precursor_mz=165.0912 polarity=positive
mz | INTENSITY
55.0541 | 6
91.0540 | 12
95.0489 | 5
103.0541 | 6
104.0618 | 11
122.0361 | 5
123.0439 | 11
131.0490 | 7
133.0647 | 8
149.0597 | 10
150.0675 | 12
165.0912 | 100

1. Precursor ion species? [M+H]+
2. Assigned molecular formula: C10H12O2
3. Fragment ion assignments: 150.0675 C9H10O2+; 123.0439 C7H7O2+; 91.0540 C7H7+
4. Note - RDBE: 5
5. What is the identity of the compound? hinokitiol
6. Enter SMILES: CC(C)c1cccc(O)c(=O)c1
7. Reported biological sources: Thujopsis dolabrata, Thuja plicata, among others
8. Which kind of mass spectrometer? Orbitrap ID-X
9. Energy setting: merged NCE 20/45/60
